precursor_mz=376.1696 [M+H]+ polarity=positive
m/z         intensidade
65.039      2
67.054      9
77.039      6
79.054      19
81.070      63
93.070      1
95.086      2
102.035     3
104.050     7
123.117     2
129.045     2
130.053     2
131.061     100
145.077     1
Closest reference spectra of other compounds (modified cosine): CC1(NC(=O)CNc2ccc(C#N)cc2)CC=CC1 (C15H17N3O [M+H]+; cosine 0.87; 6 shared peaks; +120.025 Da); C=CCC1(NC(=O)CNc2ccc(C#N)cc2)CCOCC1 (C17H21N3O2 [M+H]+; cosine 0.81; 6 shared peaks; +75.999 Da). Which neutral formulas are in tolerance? C14H28F2NO6P (+0.2 ppm), C19H22F5NO (+0.4 ppm), C19H25N3O3S (+1.8 ppm), C12H30N3O6PS (+8.1 ppm), C17H24F3N3OS (+8.3 ppm); 83 CHNOPSFCl formulas within 10 ppm. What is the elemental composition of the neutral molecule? C19H25N3O3S. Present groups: amide; aniline nitrogen; nitrile; sulfonamide; benzene ring. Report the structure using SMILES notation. C(=O)(CN(c1cccc(C#N)c1)S(C)(=O)=O)NC(C)C1CC2CCC1C2. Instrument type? Bruker timsTOF Pro 2. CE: 60 eV. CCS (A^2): 191.1.
